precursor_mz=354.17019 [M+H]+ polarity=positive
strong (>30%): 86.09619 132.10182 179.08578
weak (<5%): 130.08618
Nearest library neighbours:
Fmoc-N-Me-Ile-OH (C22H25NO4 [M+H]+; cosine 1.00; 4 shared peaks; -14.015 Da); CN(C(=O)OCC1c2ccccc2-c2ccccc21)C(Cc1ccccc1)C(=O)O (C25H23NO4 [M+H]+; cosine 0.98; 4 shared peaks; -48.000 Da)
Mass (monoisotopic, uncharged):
353.1627
Possible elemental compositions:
C21H23NO4 (+0.6 ppm), C14H20F5N5 (-2.8 ppm), C15H32NO2PS2 (+4.8 ppm), C14H25F6NS (+4.9 ppm); 24 CHNOPSFCl formulas within 5 ppm
Predicted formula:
C21H23NO4
Fragment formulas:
179.08578 C14H11+, 132.10182 C6H14NO2+, 130.08618 C6H12NO2+, 86.09619 C5H12N+
Class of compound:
Benzenoids > Fluorenes
Proper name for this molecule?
Fmoc-N-Me-Val-OH
Proposed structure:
CC(C)C(C(=O)O)N(C)C(=O)OCC1c2ccccc2-c2ccccc21
MS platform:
Orbitrap ID-X
Collision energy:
NCE 20
